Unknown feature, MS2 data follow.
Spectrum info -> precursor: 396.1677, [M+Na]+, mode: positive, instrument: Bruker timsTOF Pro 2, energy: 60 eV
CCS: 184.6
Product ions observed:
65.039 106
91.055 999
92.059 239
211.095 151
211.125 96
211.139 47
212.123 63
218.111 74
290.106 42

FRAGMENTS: 211.095 C12H14NNaO+, 91.055 C7H7+, 65.039 C5H5+
DIAGNOSTIC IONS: 91.055 = benzyl/tropylium
FORMULA: C23H23N3O2
GROUPS: amide; benzene ring; pyrazole
SMILES: O=C(NC1CCCc2c1cnn2Cc1ccccc1)C1Cc2ccccc2O1
